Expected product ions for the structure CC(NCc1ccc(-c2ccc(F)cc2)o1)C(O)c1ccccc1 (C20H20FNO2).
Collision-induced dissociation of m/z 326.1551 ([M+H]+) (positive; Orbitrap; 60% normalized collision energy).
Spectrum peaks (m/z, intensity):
175.055:999[C11H8FO+] 147.060:163[C10H8F+] 146.052:229[C10H7F+] 145.064:108[C10H9O+] 127.054:26[C10H7+] 123.024:115
